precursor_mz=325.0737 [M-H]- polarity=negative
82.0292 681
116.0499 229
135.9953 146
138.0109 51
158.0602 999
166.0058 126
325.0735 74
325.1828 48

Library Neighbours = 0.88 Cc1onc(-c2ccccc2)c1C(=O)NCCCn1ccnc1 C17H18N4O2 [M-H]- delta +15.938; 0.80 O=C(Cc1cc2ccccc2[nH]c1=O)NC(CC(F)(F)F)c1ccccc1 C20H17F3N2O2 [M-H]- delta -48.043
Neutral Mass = 326.0822
Formula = C18H15ClN2O2
Fragments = 166.0058 C8H5ClNO-, 158.0602 C10H8NO-, 138.0109 C7H5ClN-, 116.0499 C8H6N-, 82.0292 C4H4NO-
Rdbe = 12
Smiles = Cc1onc(-c2ccccc2)c1C(=O)NCc1ccc(Cl)cc1
Instrument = Orbitrap ID-X
Collision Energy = NCE 30%
